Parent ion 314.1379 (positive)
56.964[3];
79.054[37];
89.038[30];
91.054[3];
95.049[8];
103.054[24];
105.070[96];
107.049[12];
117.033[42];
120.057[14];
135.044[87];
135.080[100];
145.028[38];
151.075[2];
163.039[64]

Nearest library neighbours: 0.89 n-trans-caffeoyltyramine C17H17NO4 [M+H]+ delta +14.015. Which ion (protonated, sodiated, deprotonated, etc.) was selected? [M+H]+. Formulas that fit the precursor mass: C10H23N3O6S (-0.4 ppm), C13H28ClNOS2 (+1.7 ppm), C18H19NO4 (-2.5 ppm); 18 CHNOPSFCl formulas within 5 ppm. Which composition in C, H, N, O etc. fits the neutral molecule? C18H19NO4. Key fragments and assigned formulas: 135.080 C9H11O+; 135.044 C8H7O2+; 105.070 C8H9+. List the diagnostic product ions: 163.039 = caffeoyl acylium; 107.049 = hydroxybenzyl. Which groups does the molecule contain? amide; phenol; methoxy; benzene ring. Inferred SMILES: COc1ccc(CCNC(=O)C=Cc2ccc(O)c(O)c2)cc1. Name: N-Caffeoyl O-methyltyramine. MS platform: Orbitrap ID-X. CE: NCE 60%.
